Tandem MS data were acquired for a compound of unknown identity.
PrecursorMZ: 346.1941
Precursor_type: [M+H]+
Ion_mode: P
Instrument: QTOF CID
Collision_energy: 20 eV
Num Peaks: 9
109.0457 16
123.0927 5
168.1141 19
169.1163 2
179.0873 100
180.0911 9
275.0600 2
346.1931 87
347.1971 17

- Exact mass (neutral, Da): 345.1853
- Which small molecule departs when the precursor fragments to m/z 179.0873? C8H13N3O
- Telltale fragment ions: 109.0457 = fluorobenzyl
- Neutral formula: C19H24FN3O2
- Deduced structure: Cc1cc(C)n(C(C)C(=O)NC(c2ccc(F)cc2)C2CCCO2)n1
- Compound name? 2-(3,5-dimethyl-1H-pyrazol-1-yl)-N-[(4-fluorophenyl)(oxolan-2-yl)methyl]propanamide
